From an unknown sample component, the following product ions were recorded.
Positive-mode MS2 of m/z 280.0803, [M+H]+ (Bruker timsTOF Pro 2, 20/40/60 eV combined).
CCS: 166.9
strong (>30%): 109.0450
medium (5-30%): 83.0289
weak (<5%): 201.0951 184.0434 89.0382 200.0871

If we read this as [M+H]+, the neutral should be 280.0803 - 1.0073 = 279.0730 Da.
Mass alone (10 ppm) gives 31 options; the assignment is C14H14FNO2S, error +0.3 ppm, RDBE 8.
The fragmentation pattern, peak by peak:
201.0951 C13H12FN+, loss of CH3O2S
109.0450 C7H6F+, loss of C7H9NO2S; fluorobenzyl
Record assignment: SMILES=CS(=O)(=O)c1cccc(NCc2cccc(F)c2)c1; formula=C14H14FNO2S
